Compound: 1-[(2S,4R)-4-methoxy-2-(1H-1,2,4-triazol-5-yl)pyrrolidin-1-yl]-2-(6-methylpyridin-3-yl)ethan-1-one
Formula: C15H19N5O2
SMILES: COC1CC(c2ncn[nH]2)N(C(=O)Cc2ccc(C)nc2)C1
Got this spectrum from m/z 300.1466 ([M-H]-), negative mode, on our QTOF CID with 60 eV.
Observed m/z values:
major [over 30%]	93.021 [C3HN4-],108.058 [C5H6N3-],133.052 [C6H5N4-],135.068 [C6H7N4-]
moderate [5 to 30%]	68.027 [C2H2N3-],109.053 [C4H5N4-],167.093 [C7H11N4O-]
minor [up to 5%]	91.029 [C5H3N2-],94.029 [C5H4NO-],132.045 [C8H6NO-],167.098
